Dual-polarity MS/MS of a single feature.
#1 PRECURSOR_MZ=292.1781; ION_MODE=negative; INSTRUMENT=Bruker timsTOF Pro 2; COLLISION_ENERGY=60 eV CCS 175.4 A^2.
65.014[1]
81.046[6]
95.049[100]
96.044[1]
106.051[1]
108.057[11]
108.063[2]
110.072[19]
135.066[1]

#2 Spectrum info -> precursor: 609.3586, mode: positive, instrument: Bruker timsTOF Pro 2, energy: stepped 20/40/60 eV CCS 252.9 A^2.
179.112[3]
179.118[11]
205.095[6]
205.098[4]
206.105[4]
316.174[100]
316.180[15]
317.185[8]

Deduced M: 293.1854 from 292.1781 as [M-H]-, 293.1847 from 609.3586 as [2M+Na]+.
- Which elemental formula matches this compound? C14H23N5O2
- Give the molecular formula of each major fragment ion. from the [M-H]- precursor, 110.072 C5H8N3-, 108.057 C5H6N3-, 95.049 C6H7O-, 81.046 C4H5N2-
- What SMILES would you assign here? n1(C)nc(C)cc1NC(=O)NCCN1CCCCCC1=O
